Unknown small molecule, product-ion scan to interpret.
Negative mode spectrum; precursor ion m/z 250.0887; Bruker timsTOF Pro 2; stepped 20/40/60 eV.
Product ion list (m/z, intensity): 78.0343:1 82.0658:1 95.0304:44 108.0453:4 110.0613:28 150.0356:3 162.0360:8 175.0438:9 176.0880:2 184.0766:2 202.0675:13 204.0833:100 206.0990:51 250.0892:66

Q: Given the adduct [M-H]-, what is the neutral mass? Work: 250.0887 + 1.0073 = 251.0960 Da.
16 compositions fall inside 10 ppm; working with C13H14FNO3 (+0.8 ppm; RDBE 7).
Fragment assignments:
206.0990 C12H13FNO-, loss of carbon dioxide (CO2)
204.0833 C12H11FNO-, loss of formic acid (or H2O + CO) (CH2O2)
202.0675 C12H9FNO-, loss of CH4O2
110.0613 C6H8NO-, loss of C7H5FO2
95.0304 C6H4F-, loss of C7H9NO3
Suggested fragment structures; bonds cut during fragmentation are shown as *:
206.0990 *C1CCCCN1C(=O)c1ccc(F)cc1
204.0833 *C1CCCCN1C(=O)c1ccc(F)cc1
95.0304 *c1ccc(F)cc1
Output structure O=C(O)C1CCCCN1C(=O)c1ccc(F)cc1, formula C13H14FNO3.
